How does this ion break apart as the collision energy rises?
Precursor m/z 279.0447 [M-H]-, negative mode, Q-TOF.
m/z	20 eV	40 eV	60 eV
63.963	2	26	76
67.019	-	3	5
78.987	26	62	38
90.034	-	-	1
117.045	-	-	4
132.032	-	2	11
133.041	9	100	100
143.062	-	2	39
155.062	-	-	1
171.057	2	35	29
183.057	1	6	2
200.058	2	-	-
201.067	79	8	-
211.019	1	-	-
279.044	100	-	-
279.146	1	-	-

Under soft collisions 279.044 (C12H11N2O4S-) leads; under hard collisions 133.041 (C7H5N2O-) leads.
1. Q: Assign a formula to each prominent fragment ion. 201.067 C11H9N2O2-, 171.057 C10H7N2O-, 133.041 C7H5N2O-, 132.032 C7H4N2O-, 78.987 CH3O2S-, 63.963 O2S-
2. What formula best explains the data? C12H12N2O4S
3. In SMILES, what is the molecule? CS(=O)(=O)Nc1ccccc1NC(=O)c1ccco1
4. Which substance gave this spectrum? N-(2-methanesulfonamidophenyl)furan-2-carboxamide
